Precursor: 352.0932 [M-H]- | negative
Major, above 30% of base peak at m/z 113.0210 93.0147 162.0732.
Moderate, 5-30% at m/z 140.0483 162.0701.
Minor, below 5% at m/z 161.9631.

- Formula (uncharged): C16H17F2N3O2S
- Precursor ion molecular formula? C16H16F2N3O2S-
- Structure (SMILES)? c1cccnc1N1CCC(NS(=O)(=O)c2c(F)cccc2F)CC1
- MS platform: Bruker timsTOF Pro 2
- Energy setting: 40 eV
- Collision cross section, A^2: 180.4
